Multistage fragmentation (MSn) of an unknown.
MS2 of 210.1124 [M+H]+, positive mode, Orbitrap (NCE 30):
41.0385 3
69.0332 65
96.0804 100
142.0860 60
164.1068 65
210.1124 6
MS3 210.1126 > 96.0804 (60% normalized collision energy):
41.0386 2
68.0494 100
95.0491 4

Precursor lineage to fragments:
C11H16NO3+ -(C5H6O3)-> C6H10N+
Question: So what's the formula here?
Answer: C11H15NO3
Question: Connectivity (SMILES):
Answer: O=C(O)C1C2CCC(C2)N1C(=O)C1CC1
